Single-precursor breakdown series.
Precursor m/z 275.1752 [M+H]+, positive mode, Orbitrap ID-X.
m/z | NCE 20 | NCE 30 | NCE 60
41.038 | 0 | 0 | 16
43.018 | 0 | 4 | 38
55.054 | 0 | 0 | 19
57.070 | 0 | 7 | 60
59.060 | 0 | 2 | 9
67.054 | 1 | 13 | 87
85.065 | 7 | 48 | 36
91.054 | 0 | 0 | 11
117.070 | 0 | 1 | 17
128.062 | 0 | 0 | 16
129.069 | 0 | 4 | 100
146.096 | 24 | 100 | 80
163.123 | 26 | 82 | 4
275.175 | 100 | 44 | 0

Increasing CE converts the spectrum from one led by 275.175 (C16H23N2O2+) to one led by 129.069 (C10H9+).
Which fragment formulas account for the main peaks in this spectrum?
163.123 C10H15N2+; 146.096 C10H12N+; 129.069 C10H9+; 128.062 C10H8+; 117.070 C9H9+; 91.054 C7H7+; 85.065 C5H9O+; 67.054 C5H7+
Which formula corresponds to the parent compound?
C16H22N2O2
Structure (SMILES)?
NC1CN(C(=O)C2CCOCC2)CC1c1ccccc1
